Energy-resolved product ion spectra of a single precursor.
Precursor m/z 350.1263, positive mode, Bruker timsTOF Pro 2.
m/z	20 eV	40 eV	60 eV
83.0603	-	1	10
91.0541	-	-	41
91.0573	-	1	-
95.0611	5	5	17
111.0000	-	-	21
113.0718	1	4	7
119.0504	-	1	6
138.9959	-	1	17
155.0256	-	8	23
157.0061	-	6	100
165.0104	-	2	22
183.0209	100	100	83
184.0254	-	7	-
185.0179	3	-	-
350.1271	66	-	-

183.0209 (C9H8ClO2+) dominates at low energy and 157.0061 (C7H6ClO2+) at high energy.
Precursor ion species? [M+H]+. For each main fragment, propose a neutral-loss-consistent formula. 183.0209 C9H8ClO2+; 165.0104 C9H6ClO+; 157.0061 C7H6ClO2+; 155.0256 C8H8ClO+; 138.9959 C7H4ClO+; 111.0000 C6H4Cl+; 95.0611 C5H7N2+; 91.0541 C7H7+. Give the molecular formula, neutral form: C17H20ClN3O3. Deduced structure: Cn1nccc1C1OCCC1NCc1cc(Cl)c2c(c1)OCCO2.
